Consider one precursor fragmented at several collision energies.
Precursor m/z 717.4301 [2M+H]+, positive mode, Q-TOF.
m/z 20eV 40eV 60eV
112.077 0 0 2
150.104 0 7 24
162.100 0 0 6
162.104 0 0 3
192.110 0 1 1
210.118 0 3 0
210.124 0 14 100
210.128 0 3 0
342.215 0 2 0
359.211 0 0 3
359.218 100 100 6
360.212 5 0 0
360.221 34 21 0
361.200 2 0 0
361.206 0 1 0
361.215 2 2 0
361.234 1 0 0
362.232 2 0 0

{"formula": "C18H26N6O2", "smiles": "Cc1noc(CC2(O)CCCN(Cc3nnc(C4CC4)n3C3CC3)C2)n1"}
